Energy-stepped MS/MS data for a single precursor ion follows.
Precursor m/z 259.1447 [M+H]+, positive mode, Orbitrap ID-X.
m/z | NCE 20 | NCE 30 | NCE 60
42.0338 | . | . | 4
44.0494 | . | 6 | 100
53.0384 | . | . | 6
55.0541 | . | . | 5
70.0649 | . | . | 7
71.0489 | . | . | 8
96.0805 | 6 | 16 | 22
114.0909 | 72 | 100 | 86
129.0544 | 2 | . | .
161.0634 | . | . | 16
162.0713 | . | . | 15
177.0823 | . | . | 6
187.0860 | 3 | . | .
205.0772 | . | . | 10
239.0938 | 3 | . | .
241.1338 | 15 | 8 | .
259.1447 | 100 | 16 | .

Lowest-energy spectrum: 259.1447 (C15H19N2O2+) on top. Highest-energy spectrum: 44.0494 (C2H6N+) on top.
{"fragments": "241.1338 C15H17N2O+, 114.0909 C6H12NO+, 44.0494 C2H6N+", "formula": "C15H18N2O2", "smiles": "OC1CCN(Cc2cc(-c3ccccc3)on2)CC1"}
